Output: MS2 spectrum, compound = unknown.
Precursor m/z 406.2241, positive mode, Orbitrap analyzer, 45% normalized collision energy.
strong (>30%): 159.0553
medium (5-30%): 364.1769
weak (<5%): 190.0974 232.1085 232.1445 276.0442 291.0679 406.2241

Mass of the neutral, [M+H]+ basis: 406.2241 - 1.0073 = 405.2168 Da
formula_candidates=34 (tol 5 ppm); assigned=C23H27N5O2; error=+0.9 ppm; rdbe=13
Diagnostic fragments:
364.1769 C20H22N5O2+, loss of propene (C3H6)
159.0553 C9H7N2O+, loss of C14H21N3O
Which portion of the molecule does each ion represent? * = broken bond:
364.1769 *n1ncc2c1C(=O)CC1(CCN(C(=O)c3ccc4nc(C)[nH]c4c3)CC1)C2
159.0553 *C(=O)c1ccc2nc(C)[nH]c2c1
The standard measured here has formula C23H27N5O2 and structure Cc1nc2ccc(C(=O)N3CCC4(CC3)CC(=O)c3c(cnn3C(C)C)C4)cc2[nH]1.
